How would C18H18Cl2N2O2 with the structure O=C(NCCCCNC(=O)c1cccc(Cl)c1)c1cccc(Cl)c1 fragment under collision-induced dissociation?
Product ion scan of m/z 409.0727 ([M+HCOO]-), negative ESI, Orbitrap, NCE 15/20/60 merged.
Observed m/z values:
**MAJOR** 363.0669 [C18H17Cl2N2O2-]
**MODERATE** 41.9980 [CNO-], 44.9976, 154.0057
